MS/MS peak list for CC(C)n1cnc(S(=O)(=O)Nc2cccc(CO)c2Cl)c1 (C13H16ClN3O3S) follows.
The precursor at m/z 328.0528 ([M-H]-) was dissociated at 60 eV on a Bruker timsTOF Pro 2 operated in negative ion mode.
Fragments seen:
Mz:168.056 intensity:100 | Mz:118.029 intensity:83 label:C7H4NO- | Mz:109.077 intensity:39 label:C6H9N2- | Mz:109.041 intensity:38 | Mz:82.018 intensity:22 | Mz:141.045 intensity:21 | Mz:155.048 intensity:20 | Mz:108.070 intensity:18 label:C6H8N2-
